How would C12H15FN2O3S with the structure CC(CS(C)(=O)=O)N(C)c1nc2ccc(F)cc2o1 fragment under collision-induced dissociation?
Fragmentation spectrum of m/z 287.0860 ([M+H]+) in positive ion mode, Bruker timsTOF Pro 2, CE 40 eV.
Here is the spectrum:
{peak 121.032 14; peak 138.035 11; peak 152.040 41; peak 165.047 15; peak 166.055 64; peak 167.062 100; peak 193.077 18; peak 207.093 10}
Collision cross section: 158.4
